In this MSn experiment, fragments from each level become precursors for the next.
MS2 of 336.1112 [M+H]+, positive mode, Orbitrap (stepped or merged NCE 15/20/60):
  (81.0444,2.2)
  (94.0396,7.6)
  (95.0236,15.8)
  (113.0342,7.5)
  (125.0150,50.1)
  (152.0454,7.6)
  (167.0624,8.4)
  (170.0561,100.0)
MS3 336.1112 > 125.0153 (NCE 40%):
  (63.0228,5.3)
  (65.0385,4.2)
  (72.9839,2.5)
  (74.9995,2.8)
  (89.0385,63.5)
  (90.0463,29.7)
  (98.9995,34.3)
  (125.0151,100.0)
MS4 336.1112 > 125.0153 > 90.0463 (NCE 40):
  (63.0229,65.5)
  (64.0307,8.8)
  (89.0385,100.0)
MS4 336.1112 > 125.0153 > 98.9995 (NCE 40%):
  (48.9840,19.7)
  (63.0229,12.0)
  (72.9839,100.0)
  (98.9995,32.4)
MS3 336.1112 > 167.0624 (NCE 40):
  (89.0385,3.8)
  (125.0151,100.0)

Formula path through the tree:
C16H19ClN3O3+ -(C9H13N3O3)-> C7H6Cl+ -(Cl)-> C7H6+
C16H19ClN3O3+ -(C9H13N3O3)-> C7H6Cl+ -(C2H2)-> C5H4Cl+
C16H19ClN3O3+ -(C6H7N3O3)-> C10H12Cl+
Which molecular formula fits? C16H18ClN3O3
Canonical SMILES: c1cccc(Cl)c1CC(C)(C)NC(=O)Cn1ccc(C(=O)O)n1
